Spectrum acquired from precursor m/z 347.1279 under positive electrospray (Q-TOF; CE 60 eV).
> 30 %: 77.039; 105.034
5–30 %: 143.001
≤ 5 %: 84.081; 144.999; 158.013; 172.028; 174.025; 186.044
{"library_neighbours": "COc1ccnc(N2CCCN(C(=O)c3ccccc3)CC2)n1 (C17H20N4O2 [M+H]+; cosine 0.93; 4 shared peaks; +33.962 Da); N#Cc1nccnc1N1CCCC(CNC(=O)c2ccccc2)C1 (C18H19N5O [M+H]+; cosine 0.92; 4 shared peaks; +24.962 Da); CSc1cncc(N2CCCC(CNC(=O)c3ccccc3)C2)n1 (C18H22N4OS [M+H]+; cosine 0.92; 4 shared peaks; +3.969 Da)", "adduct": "[M+H]+", "formula": "C17H19ClN4O2", "precursor_ion": "C17H20ClN4O2+", "fragments": "143.001 C5H4ClN2O+; 105.034 C7H5O+; 77.039 C6H5+", "diagnostic_ions": "105.034 = benzoyl; 77.039 = phenyl", "smiles": "COc1ncc(Cl)c(N2CCCN(C(=O)c3ccccc3)CC2)n1"}
